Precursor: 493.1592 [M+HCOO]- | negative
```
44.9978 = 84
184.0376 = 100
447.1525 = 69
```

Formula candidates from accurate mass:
C23H23F3N2O4 (0.0 ppm), C24H27F2O4P (-1.1 ppm), C16H20F4N8O3 (+3.5 ppm); 124 CHNOPSFCl formulas within 5 ppm
Which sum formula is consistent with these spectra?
C23H23F3N2O4
Fragment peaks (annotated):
447.1525 C23H22F3N2O4-, 184.0376 C9H5F3N-
Structure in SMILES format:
COc1cc(C=CC(=O)NCCn2c(C(F)(F)F)cc3ccccc32)cc(OC)c1OC
Assigned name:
TG6-10-1
Instrument:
Orbitrap ID-X
Collision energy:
merged NCE 15/20/60
